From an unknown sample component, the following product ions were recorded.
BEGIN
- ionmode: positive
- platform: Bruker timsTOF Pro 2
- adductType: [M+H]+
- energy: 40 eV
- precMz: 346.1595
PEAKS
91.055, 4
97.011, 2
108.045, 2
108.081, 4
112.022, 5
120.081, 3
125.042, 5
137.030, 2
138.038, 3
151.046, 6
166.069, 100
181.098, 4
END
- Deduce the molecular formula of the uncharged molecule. C18H23N3O2S
- Propose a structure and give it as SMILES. CCN(Cc1nc2c(s1)CC(C)CC2)C(=O)c1cccc(=O)n1C
